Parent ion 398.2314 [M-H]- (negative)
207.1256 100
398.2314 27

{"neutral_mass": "399.2383", "formula": "C20H29N7O2", "fragments": "207.1256 C10H15N4O-", "groups": "urea; pyridine; pyrrolidine", "smiles": "CN(C)c1ccc(CCNC(=O)N2CCC(C3CC3)C2c2n[nH]c(=O)n2C)cn1", "instrument": "Bruker timsTOF Pro 2", "collision_energy": "20 eV", "ccs": "196.2"}
